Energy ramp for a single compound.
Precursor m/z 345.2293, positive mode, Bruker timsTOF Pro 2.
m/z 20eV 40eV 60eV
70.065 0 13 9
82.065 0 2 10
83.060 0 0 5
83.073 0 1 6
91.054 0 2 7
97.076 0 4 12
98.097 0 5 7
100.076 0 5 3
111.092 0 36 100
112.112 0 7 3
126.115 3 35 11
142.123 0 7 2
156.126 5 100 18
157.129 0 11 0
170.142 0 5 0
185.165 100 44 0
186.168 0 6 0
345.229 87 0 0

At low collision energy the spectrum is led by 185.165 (C10H21N2O+); at high energy, 111.092 (C6H11N2+) takes over.
- Ion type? [M+H]+
- Dominant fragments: 185.165 C10H21N2O+, 156.126 C8H16N2O+, 126.115 C7H14N2+, 111.092 C6H11N2+, 97.076 C5H9N2+, 82.065 C5H8N+, 70.065 C4H8N+
- State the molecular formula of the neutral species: C19H28N4O2
- Which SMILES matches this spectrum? CCC1CN(Cc2nc(Cc3ccccc3)no2)CCN1CCOC
